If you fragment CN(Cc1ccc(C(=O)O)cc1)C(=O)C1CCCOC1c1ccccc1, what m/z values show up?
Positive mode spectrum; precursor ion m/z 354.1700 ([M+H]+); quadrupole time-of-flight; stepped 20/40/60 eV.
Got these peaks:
77.0394	5
91.0548	6
107.0497	42
117.0706	5
135.0447	100
145.0656	6
161.0967	3
166.0868	3
189.0918	4
254.1187	3
336.1606	4
354.1707	14
